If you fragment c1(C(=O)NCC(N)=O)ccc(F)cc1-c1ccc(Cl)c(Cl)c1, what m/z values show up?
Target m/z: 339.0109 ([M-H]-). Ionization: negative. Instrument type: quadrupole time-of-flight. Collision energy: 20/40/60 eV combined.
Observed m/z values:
73.0412/0.29
99.0203/0.58
264.9641/0.02
265.9703/0.09
266.9769/0.08
277.9941/0.16
321.9843/0.02
339.0110/1.00
